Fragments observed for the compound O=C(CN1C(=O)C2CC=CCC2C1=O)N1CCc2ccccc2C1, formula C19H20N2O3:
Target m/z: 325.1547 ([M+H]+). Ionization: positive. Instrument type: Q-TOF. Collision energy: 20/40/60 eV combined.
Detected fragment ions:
77.039   17 (C6H5+), 79.054   63 (C6H7+), 105.070   8 (C8H9+), 117.070   9 (C9H9+), 134.097   91 (C9H12N+), 164.071   72 (C9H10NO2+), 192.066   10 (C10H10NO3+), 325.156   100 (C19H21N2O3+)
